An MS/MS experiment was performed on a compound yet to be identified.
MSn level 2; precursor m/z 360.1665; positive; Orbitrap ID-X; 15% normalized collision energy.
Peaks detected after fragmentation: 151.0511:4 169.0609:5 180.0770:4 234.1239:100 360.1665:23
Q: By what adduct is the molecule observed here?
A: [M+H]+
Q: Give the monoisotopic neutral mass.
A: 359.1594
Q: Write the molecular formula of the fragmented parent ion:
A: C17H22N5O4+
Q: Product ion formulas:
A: 234.1239 C12H16N3O2+, 180.0770 C8H10N3O2+
Q: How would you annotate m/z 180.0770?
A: C8H10N3O2+
Q: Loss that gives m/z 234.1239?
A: C5H6N2O2
Q: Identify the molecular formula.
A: C17H21N5O4
Q: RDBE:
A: 10
Q: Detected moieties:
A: amide, methoxy, piperidine, pyrazole, pyrimidine
Q: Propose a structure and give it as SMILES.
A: COc1cnc(OC2CCN(C(=O)c3cc4n(n3)CCCO4)CC2)nc1
Q: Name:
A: 5-methoxy-2-[(1-{5H,6H,7H-pyrazolo[3,2-b][1,3]oxazine-2-carbonyl}piperidin-4-yl)oxy]pyrimidine
